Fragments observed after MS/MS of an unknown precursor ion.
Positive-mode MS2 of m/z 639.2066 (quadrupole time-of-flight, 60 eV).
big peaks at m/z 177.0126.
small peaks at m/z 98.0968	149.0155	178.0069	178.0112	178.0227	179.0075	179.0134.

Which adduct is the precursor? [2M+H]+. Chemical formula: C15H17N3O3S. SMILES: CC1CCN(C(=O)c2ccc(-c3cc[nH]n3)s2)C(C(=O)O)C1. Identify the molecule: 4-methyl-1-[5-(1H-pyrazol-3-yl)thiophene-2-carbonyl]piperidine-2-carboxylic acid.
